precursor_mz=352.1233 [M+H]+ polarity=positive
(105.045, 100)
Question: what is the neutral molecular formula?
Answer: C18H17N5OS
Question: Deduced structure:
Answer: Cc1cc(C)c(OCc2nn3c(-c4ccncc4)nnc3s2)c(C)c1
Question: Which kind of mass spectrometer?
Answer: Bruker timsTOF Pro 2
Question: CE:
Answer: 60 eV
Question: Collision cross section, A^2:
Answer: 194.2
